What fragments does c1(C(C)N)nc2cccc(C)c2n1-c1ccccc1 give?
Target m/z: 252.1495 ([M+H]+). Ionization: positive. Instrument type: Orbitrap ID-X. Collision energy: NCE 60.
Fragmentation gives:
(220.100, 999) = C15H12N2+; (235.123, 918) = C16H15N2+; (209.107, 277) = C14H13N2+; (219.092, 254) = C15H11N2+; (207.092, 212) = C14H11N2+; (106.065, 208); (117.057, 154); (233.107, 144); (79.054, 114) = C6H7+; (205.076, 110) = C14H9N2+; (167.073, 94); (194.084, 67) = C13H10N2+
